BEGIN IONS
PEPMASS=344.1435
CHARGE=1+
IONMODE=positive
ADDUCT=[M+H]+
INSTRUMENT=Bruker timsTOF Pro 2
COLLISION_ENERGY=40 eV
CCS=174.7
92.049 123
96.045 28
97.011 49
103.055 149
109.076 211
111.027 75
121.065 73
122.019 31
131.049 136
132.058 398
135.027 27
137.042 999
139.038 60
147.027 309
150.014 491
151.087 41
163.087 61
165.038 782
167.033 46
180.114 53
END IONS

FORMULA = C18H21N3O2S
NAME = 3-{[2-(5-methylthiophen-2-yl)cyclopropyl]formamido}-N-[(pyridin-3-yl)methyl]propanamide
SMILES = Cc1ccc(C2CC2C(=O)NCCC(=O)NCc2cccnc2)s1
